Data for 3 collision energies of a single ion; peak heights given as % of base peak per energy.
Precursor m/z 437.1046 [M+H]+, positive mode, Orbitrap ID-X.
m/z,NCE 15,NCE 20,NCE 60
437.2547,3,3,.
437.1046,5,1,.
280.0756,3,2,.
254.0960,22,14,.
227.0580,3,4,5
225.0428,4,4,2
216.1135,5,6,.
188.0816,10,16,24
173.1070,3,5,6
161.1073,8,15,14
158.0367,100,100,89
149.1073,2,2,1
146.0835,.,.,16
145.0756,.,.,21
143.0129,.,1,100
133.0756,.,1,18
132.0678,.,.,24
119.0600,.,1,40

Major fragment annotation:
254.0960 C11H16N3O2S+, 188.0816 C10H10N3O+, 161.1073 C10H13N2+, 158.0367 C7H9ClNO+, 146.0835 C9H10N2+, 145.0756 C9H9N2+, 133.0756 C8H9N2+, 132.0678 C8H8N2+
Provide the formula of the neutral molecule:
C19H21ClN4O4S
Enter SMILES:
COc1ccc(Cl)cc1NC(=O)NCCN1c2ccccc2N(C2CC2)S1(=O)=O
